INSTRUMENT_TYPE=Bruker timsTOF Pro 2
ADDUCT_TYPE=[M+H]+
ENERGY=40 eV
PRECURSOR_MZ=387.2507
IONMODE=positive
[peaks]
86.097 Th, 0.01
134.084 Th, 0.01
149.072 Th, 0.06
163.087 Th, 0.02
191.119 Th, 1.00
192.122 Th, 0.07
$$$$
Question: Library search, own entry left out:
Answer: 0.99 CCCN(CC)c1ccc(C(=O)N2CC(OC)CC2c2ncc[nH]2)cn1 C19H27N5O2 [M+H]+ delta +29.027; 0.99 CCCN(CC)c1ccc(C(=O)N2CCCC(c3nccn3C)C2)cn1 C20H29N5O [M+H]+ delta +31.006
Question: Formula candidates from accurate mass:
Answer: C20H30N6O2 (+1.0 ppm), C19H35ClN4O2 (-3.7 ppm), C15H28F2N10 (-8.3 ppm), C25H30N4 (-9.4 ppm); 44 CHNOPSFCl formulas within 10 ppm
Question: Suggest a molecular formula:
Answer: C20H30N6O2
Question: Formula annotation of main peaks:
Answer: 191.119 C11H15N2O+; 149.072 C8H9N2O+
Question: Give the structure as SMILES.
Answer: CCCN(CC)c1ccc(C(=O)N2CCCC(c3nc(N(C)C)no3)C2)cn1
